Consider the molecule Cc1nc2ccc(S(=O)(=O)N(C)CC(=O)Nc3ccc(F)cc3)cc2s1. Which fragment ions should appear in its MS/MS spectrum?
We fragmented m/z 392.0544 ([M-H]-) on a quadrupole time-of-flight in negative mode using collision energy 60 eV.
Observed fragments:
128.0708;9%
148.0221;100% (C8H6NS-)
148.0360;15%
241.0118;17%
CCS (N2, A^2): 193.7
